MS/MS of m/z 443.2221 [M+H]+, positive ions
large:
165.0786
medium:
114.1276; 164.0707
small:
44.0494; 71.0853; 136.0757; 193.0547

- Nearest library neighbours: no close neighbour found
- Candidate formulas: C22H30N6O2S (-0.6 ppm), C22H36ClN2O3P (-0.9 ppm), C21H40ClFO2S2 (+1.3 ppm); 73 CHNOPSFCl formulas within 5 ppm
- Which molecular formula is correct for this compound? C22H30N6O2S
- Rings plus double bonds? 11
- Give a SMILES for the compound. n1c(Sc2cc3c(cc2N(C)C)OCO3)n(CCNCC(C)(C)C)c2ccnc(N)c12
- Which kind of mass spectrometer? Orbitrap ID-X
- Collision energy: 60% (normalized)
